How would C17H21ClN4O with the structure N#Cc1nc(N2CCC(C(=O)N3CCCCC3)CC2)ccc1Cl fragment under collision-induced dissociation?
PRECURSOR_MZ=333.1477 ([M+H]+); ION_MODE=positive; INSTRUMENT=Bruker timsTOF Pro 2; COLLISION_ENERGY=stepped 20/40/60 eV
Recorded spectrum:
# intense, above 30% of base peak
166.018, 192.033, 220.065, 248.059, 333.148
# moderate, 5-30%
86.098, 136.991
Ion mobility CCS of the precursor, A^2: 177.8
